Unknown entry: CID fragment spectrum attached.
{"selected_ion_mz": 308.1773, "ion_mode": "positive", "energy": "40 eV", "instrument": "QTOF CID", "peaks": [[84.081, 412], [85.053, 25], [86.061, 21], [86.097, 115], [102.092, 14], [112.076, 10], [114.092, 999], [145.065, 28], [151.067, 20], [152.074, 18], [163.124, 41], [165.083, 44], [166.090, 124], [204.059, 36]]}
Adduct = [M+H]+
Formula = C16H22FN3O2
Smiles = C1CN(CC)CC(C(=O)N2CCN(C)c3cc(F)ccc32)O1
